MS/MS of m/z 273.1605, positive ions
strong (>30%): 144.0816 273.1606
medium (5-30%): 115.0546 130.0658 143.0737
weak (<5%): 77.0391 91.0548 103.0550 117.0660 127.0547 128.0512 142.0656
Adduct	[M+H]+
Neutral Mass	272.1525
Formula	C16H20N2O2
Fragments	144.0816 C10H10N+, 143.0737 C10H9N+, 130.0658 C9H8N+, 128.0512 C9H6N+, 115.0546 C9H7+
Groups	amide, benzene ring, indole, morpholine
Smiles	O1CCN(C(=O)Cn2c(C)cc3ccccc32)CC1C
Name	2-(2-methyl-1H-indol-1-yl)-1-(2-methylmorpholin-4-yl)ethan-1-one
Instrument	Bruker timsTOF Pro 2
Collision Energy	20/40/60 eV combined
Ccs	163.3
